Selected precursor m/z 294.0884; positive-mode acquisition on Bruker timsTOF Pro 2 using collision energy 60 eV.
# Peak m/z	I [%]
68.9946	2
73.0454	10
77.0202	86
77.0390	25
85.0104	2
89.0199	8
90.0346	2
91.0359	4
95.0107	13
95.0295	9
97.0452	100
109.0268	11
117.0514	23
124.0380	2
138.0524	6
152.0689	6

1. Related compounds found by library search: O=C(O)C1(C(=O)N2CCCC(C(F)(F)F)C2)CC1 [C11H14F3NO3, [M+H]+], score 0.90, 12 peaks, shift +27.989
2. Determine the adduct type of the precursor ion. [M+H]+
3. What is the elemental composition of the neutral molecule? C11H14F3N3OS
4. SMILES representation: CCc1nnsc1C(=O)N1CCCC(C(F)(F)F)C1
